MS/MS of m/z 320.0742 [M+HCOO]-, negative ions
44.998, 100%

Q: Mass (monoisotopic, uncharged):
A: 275.0762
Q: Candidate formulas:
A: C15H11F2NO2 (+0.8 ppm), C10H17N3O2S2 (-0.8 ppm), C8H19FNO4PS (+1.3 ppm), C18H13NS (-3.2 ppm), C8H18ClNO7 (-4.3 ppm); 20 CHNOPSFCl formulas within 5 ppm
Q: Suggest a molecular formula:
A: C10H17N3O2S2
Q: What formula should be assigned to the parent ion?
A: C11H18N3O4S2-
Q: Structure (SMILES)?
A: N1(c2nc(C(C)(C)C)ns2)CC(S(C)(=O)=O)C1
Q: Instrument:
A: Orbitrap ID-X
Q: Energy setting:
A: 15% (normalized)
